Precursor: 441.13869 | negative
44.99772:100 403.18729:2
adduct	[M+HCOO]-
candidate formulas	C18H19F3N4O3 (-1.1 ppm), C13H28ClF3N4S2 (+2.2 ppm), C15H29ClN4O2S2 (-3.9 ppm); 76 CHNOPSFCl formulas within 5 ppm
formula	C18H19F3N4O3
groups	amide, benzene ring, piperidine, trifluoromethyl
smiles	CC(=O)NCC1CCN(C(=O)c2ccc(-c3noc(C(F)(F)F)n3)cc2)CC1
instrument	Orbitrap ID-X
collision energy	NCE 15%
